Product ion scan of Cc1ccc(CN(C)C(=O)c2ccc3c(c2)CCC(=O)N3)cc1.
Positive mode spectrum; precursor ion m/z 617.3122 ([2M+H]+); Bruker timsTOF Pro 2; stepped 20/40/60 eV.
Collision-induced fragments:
big peaks (over 30%): 309.162	105.070
small peaks (up to 5%): 174.055	206.099
Collision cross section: 274.4
